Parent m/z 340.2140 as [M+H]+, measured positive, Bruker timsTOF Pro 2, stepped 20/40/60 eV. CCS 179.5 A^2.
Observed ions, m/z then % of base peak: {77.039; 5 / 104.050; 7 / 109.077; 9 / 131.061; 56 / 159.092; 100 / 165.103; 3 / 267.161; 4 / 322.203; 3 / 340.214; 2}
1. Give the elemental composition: C19H25N5O
2. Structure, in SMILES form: N(Cc1nn(CC)c2ccccc12)C1CCOC1c1cnn(C)c1C
